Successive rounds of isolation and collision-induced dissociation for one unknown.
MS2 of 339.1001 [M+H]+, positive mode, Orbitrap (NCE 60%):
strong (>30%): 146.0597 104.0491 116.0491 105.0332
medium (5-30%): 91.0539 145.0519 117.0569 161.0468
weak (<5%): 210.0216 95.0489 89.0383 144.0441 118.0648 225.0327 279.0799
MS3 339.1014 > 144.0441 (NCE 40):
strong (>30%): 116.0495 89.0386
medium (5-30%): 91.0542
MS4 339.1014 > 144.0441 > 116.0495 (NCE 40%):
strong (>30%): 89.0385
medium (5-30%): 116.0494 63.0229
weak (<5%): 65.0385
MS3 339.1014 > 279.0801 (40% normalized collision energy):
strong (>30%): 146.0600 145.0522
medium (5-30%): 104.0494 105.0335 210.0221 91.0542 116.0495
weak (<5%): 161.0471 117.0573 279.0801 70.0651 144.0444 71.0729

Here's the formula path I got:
C15H19N2O5S+ -(C6H13NO4S)-> C9H6NO+ -(CO)-> C8H6N+
C15H19N2O5S+ -(C2H4O2)-> C13H15N2O3S+
Formula: C15H18N2O5S
Smiles: c1ccccc1-c1ncc(S(=O)(=O)NC(C(=O)OC)C(C)C)o1
